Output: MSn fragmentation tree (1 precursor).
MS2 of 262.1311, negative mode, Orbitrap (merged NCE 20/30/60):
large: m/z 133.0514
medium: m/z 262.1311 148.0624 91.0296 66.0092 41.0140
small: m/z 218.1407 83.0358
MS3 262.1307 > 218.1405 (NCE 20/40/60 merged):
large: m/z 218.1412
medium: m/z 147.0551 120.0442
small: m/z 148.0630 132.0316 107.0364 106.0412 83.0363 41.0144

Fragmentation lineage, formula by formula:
C12H16N5O2- -(CO2)-> C11H16N5-
Adduct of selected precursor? [M-H]-. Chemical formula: C12H17N5O2. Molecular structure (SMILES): CCCCC(Nc1cc(C)nc2ncnn12)C(=O)O.
